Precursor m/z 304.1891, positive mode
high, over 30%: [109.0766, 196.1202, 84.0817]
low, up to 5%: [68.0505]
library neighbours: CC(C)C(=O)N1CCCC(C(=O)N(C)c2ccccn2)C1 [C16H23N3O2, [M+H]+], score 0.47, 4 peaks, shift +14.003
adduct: [M+H]+
formula: C14H21N7O
fragments: 196.1202 C8H14N5O+, 109.0766 C6H9N2+, 84.0817 C5H10N+, 68.0505 C4H6N+
smiles: Cc1n[nH]c(C)c1CN1CCCC(n2cnc(C(N)=O)n2)C1
instrument: Bruker timsTOF Pro 2
collision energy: 20/40/60 eV combined
ccs: 171.2
